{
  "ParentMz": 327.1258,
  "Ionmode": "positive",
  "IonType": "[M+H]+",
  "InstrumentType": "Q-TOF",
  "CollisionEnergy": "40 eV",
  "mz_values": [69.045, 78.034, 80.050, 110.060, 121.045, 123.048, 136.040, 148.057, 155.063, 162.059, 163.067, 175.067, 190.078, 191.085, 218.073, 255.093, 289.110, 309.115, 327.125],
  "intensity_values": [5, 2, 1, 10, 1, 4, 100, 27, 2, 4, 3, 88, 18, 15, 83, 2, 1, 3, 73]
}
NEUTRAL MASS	326.1179
PRECURSOR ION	C17H16FN4O2+
FRAGMENTS	218.073 C11H9FN3O+, 175.067 C10H8FN2+, 136.040 C7H6NO2+
FORMULA	C17H15FN4O2
GROUPS	amide; benzene ring; pyridine; imidazole; aryl fluoride
SMILES	C(=O)(NCc1ccc(-n2ccnc2)c(F)c1)c1cccn(C)c1=O
NAME	N-{[3-fluoro-4-(1H-imidazol-1-yl)phenyl]methyl}-1-methyl-2-oxo-1,2-dihydropyridine-3-carboxamide
